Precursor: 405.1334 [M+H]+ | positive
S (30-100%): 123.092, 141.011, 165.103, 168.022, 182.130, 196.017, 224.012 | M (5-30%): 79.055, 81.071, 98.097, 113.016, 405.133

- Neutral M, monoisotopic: 404.1251
- Formula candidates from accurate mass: C16H30ClFO4S2 (+0.8 ppm), C19H21ClN4O4 (+2.5 ppm), C14H21FN6O5S (-4.2 ppm), C19H26F2O3S2 (-7.5 ppm), C18H18F2N6OS (+7.5 ppm); 181 CHNOPSFCl formulas within 10 ppm
- Identify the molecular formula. C19H21ClN4O4
- Precursor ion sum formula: C19H22ClN4O4+
- Molecule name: 2-(6-chloro-3-oxo-3,4-dihydro-2H-1,4-benzoxazin-4-yl)-N-[1-(5-methyl-1,2,4-oxadiazol-3-yl)cyclohexyl]acetamide
- Structure, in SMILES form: Cc1nc(C2(NC(=O)CN3C(=O)COc4ccc(Cl)cc43)CCCCC2)no1
- MS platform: Bruker timsTOF Pro 2
- Which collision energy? stepped 20/40/60 eV
- Collision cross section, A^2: 191.4
